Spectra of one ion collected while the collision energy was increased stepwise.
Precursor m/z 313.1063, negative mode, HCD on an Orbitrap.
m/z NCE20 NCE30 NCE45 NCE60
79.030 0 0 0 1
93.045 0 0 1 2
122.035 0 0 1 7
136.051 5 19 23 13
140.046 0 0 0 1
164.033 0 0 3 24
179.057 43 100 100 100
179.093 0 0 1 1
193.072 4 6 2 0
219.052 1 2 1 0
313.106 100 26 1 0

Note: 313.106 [C14H13N6O3-] is the top peak at low CE, replaced by 179.057 [C7H7N4O2-] once the energy is high.
So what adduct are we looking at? [M-H]-. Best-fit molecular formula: C14H14N6O3. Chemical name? 2-(1,3-dimethyl-2,6-dioxo-1,2,3,6-tetrahydro-7H-purin-7-yl)-N-(4-pyridinyl)acetamide. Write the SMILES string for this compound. Cn1c(=O)c2c(ncn2CC(=O)Nc2ccncc2)n(C)c1=O.
